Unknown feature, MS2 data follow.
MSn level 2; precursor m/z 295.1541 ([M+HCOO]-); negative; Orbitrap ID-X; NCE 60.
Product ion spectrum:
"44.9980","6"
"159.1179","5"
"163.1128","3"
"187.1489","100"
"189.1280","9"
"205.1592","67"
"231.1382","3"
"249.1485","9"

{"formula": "C15H22O3", "smiles": "CC1CCC2C(C(=O)O)=CC3(O)CC(C)(C)CC123"}
